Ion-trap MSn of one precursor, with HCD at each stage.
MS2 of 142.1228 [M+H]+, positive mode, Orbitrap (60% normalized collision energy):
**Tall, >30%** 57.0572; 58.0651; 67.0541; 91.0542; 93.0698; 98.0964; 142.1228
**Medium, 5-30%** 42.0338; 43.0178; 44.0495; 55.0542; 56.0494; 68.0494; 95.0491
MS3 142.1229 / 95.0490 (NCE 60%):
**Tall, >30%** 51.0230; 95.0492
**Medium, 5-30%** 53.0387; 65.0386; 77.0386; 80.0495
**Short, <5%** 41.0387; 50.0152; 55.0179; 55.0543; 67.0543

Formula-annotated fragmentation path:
C8H16NO+, minus C2H9N gives C6H7O+
{"formula": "C8H15NO", "smiles": "CN1C2CCC1CC(O)C2", "name": "Tropine"}
